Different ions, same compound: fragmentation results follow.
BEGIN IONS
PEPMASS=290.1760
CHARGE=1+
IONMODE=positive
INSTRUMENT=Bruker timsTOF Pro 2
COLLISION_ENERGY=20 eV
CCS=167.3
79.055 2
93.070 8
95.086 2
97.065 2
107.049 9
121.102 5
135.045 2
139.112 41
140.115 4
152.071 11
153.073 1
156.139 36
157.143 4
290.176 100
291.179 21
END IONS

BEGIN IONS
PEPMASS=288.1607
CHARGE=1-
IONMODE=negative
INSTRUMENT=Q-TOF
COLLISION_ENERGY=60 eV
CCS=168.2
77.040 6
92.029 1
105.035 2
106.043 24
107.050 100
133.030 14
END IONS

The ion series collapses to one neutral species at 289.1687 from 290.1760 as [M+H]+, 289.1680 from 288.1607 as [M-H]-.
formula: C17H23NO3
fragments: from the [M-H]- precursor, 133.030 C8H5O2-; 107.050 C7H7O-; 106.043 C7H6O-; 77.040 C6H5-
smiles: c1cccc(CC(=O)NC2C3CCCOC3C2(C)C)c1O
